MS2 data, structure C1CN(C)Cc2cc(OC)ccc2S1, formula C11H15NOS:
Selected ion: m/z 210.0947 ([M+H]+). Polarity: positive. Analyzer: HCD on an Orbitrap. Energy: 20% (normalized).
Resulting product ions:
Big peaks (above 30% of base peak): 153.037,210.095. Mid-size peaks (5-30%): 88.021,179.053. Small peaks (below 5%): 181.069,138.014,58.065.
